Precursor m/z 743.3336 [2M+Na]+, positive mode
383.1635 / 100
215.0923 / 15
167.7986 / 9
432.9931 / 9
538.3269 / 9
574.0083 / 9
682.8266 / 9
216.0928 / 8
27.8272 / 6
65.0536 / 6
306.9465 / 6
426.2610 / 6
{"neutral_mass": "360.1732", "formula": "C17H24N6OS", "instrument": "Bruker timsTOF Pro 2", "collision_energy": "40 eV", "ccs": "248.7"}
